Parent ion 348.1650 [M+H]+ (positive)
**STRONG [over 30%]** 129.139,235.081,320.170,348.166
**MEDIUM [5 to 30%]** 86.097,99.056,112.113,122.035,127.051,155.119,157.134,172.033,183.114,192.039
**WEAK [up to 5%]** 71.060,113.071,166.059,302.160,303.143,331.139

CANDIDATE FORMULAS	C14H20F3N5O2 (+2.3 ppm), C16H26FNO4S (+3.1 ppm), C17H27F2NS2 (+7.0 ppm), C13H28ClF2N3OS (-9.3 ppm); 51 CHNOPSFCl formulas within 10 ppm
FORMULA	C14H20F3N5O2
SMILES	CC(C)CC1C(=O)NCCN1C(=O)Nc1ccn(CC(F)(F)F)n1
INSTRUMENT	Bruker timsTOF Pro 2
COLLISION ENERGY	stepped 20/40/60 eV
CCS	179.3
